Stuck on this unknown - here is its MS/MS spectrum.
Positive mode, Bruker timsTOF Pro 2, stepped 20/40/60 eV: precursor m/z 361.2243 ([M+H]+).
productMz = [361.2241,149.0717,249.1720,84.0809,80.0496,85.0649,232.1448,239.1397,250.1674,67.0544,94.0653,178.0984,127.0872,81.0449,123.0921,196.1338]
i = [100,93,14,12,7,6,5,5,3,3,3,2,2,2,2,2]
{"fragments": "249.1720 C13H21N4O+, 149.0717 C8H9N2O+, 85.0649 C5H9O+, 84.0809 C5H10N+, 80.0496 C5H6N+", "formula": "C19H28N4O3", "rdbe": "8", "smiles": "CC1C(NC(=O)C2CCOCC2)CCN1C(=O)c1cc(C2CC2)nn1C"}
